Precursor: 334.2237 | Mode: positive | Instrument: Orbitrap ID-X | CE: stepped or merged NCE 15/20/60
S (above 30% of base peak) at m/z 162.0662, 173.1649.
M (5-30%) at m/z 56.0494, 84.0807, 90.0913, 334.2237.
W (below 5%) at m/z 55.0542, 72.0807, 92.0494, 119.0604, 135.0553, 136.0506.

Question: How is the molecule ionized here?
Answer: [M+H]+
Question: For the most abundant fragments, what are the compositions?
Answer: 173.1649 C9H21N2O+; 162.0662 C8H8N3O+; 119.0604 C7H7N2+; 92.0494 C6H6N+; 90.0913 C4H12NO+; 84.0807 C5H10N+; 56.0494 C3H6N+; 55.0542 C4H7+
Question: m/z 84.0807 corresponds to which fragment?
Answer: C5H10N+
Question: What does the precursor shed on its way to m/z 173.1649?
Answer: C8H7N3O
Question: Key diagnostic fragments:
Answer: 84.0807 = tetrahydropyridinium (piperidine type)
Question: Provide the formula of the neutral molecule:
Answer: C17H27N5O2
Question: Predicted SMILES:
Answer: C(CCO)N(C)C1CCN(C(=O)Nc2ccc(C3CC3)nn2)CC1
